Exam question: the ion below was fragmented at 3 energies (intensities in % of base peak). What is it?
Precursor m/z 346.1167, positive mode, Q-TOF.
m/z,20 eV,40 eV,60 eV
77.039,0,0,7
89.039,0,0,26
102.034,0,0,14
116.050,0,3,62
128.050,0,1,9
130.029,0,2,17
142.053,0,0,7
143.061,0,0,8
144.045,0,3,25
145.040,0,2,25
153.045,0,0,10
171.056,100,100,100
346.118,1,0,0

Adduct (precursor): [M+H]+
Annotated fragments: 171.056 C10H7N2O+, 130.029 C8H4NO+, 116.050 C8H6N+, 102.034 C7H4N+, 89.039 C7H5+
What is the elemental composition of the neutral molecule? C18H14F3N3O
Give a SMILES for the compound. O=C(NCc1cccc(C(F)(F)F)c1)c1ccccc1-n1cccn1
